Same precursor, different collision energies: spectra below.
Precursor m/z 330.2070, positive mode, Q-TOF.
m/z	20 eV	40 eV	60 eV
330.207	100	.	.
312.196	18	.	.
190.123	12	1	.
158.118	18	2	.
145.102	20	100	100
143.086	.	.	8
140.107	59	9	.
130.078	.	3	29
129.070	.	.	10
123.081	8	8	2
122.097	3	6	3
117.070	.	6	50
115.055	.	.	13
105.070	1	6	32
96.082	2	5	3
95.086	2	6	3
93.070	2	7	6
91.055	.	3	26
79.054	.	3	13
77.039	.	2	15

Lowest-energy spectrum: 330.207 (C20H28NO3+) on top. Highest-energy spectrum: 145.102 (C11H13+) on top.
1. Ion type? [M+H]+
2. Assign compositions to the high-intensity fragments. 312.196 C20H26NO2+, 190.123 C12H16NO+, 158.118 C8H16NO2+, 145.102 C11H13+, 140.107 C8H14NO+, 130.078 C10H10+, 117.070 C9H9+, 115.055 C9H7+
3. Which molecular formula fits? C20H27NO3
4. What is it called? N-[(1R,3R)-3-hydroxy-7-oxaspiro[3.5]nonan-1-yl]-2-(5,6,7,8-tetrahydronaphthalen-2-yl)acetamide
5. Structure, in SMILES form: C12(CCOCC1)C(O)CC2NC(=O)Cc1ccc2c(c1)CCCC2
